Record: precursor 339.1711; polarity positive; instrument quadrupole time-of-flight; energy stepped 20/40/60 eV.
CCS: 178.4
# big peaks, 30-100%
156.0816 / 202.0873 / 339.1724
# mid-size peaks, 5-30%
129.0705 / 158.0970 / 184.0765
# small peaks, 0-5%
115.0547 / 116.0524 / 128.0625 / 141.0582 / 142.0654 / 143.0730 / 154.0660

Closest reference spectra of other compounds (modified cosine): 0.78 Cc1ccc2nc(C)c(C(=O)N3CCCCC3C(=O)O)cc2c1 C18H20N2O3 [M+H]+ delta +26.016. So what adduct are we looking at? [M+H]+. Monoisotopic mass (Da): 338.1630. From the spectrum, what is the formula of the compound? C20H22N2O3. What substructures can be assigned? ester, lactam, benzene ring, pyridine. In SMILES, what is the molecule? Cc1ccc2cc(C(=O)OCC3CC(=O)N(C4CC4)C3)c(C)nc2c1.
